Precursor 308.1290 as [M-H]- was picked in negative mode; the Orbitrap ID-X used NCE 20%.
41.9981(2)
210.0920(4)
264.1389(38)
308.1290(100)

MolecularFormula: C19H19NO3. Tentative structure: O=C(O)C1CCN(C(=O)C2CC2c2ccc3ccccc3c2)C1.
